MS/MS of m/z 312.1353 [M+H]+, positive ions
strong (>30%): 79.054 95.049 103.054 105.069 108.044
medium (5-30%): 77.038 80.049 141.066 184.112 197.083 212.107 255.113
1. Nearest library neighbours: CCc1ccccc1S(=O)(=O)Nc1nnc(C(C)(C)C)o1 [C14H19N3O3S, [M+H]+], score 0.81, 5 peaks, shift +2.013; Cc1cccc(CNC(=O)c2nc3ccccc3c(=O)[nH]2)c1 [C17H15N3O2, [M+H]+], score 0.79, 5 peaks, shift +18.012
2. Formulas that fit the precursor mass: C14H24ClF2NS (-1.9 ppm), C17H17N3O3 (+3.3 ppm), C9H22ClN7OS (-4.8 ppm); 17 CHNOPSFCl formulas within 5 ppm
3. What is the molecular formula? C17H17N3O3
4. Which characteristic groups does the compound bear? imide; urea; benzene ring; pyridine
5. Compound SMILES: Cc1ccc(C)c(Oc2ccc(CN3C(=O)CNC3=O)cn2)c1
6. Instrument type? Orbitrap ID-X
7. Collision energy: 60% (normalized)
